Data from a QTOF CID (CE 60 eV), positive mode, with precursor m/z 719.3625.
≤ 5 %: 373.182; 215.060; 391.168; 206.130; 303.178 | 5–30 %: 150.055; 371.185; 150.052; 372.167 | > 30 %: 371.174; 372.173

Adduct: [2M+Na]+
Formula: C19H25FN2O3
Smiles: O=C(CN1CCCC1C(=O)O)NCC1(c2ccc(F)cc2)CCCC1
Name: (2R)-1-[({[1-(4-fluorophenyl)cyclopentyl]methyl}carbamoyl)methyl]pyrrolidine-2-carboxylic acid
